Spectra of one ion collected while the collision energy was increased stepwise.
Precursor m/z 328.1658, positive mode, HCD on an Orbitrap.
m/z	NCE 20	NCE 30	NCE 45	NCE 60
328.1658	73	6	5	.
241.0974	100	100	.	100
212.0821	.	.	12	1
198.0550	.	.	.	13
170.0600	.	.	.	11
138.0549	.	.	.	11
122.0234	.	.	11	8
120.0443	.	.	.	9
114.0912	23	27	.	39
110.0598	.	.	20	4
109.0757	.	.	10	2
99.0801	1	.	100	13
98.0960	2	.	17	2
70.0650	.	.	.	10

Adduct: [M+H]+
Fragments: 241.0974 C14H13N2O2+, 212.0821 C12H10N3O+, 198.0550 C12H8NO2+, 138.0549 C7H8NO2+, 122.0234 C6H4NO2+, 114.0912 C6H12NO+, 110.0598 C6H8NO+, 109.0757 C6H9N2+
Formula: C18H21N3O3
Smiles: O=C(Nc1ccccc1)c1ccc(=O)n(CCN2CCOCC2)c1
Name: 1-[2-(MORPHOLIN-4-YL)ETHYL]-6-OXO-N-PHENYL-1,6-DIHYDROPYRIDINE-3-CARBOXAMIDE
